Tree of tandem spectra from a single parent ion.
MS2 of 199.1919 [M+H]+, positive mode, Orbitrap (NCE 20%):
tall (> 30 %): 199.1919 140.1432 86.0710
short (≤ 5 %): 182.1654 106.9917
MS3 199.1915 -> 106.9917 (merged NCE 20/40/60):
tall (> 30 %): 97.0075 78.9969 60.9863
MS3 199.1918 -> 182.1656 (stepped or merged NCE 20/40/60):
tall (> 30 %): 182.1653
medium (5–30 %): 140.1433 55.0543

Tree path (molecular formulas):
C10H23N4+ -(H3N)-> C10H20N3+
Q: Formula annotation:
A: C10H22N4
Q: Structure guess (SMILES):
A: NC(N)=NCCN1CCCCCCC1
Q: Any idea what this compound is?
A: guanethidine sulfate
